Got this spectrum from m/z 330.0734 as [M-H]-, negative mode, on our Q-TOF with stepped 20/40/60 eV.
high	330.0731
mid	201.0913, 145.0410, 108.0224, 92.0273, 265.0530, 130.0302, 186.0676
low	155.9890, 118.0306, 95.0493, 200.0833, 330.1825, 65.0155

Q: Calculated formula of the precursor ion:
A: C13H14F2N3O3S-
Q: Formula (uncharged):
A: C13H15F2N3O3S
Q: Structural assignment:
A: Cc1cc(NS(=O)(=O)c2ccc(OCC(F)F)cc2)n(C)n1
Q: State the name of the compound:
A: 4-(2,2-difluoroethoxy)-N-(1,3-dimethyl-1H-pyrazol-5-yl)benzene-1-sulfonamide
